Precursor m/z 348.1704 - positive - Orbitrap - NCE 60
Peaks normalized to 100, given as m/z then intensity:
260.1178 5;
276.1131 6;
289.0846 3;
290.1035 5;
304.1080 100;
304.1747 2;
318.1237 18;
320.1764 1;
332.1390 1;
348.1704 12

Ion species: [M+H]+
Composition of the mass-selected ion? C21H22N3O2+
Which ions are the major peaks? 318.1237 C19H16N3O2+, 304.1080 C18H14N3O2+, 289.0846 C17H11N3O2+, 276.1131 C17H14N3O+, 260.1178 C17H14N3+
Which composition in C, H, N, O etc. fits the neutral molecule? C21H21N3O2
Double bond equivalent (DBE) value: 13
Compound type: Phenylpropanoids and polyketides > Coumarins and derivatives
2D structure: CCN(CC)c1ccc2cc(-c3nc4ccccc4n3C)c(=O)oc2c1
State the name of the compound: Coumarin 30
